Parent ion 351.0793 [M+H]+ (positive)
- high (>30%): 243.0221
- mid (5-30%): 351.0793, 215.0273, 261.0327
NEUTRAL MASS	350.0725
FORMULA	C19H14N2O3S
PRECURSOR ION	C19H15N2O3S+
FRAGMENTS	261.0327 C12H9N2O3S+, 243.0221 C12H7N2O2S+, 215.0273 C11H7N2OS+
GROUPS	ester; benzene ring; pyridine; furan; thiophene
NAME	3-methylphenyl 3-amino-6-(2-furyl)thieno[2,3-b]pyridine-2-carboxylate
SMILES	Cc1cccc(OC(=O)c2sc3nc(-c4ccco4)ccc3c2N)c1
INSTRUMENT	Orbitrap ID-X
COLLISION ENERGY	30% (normalized)
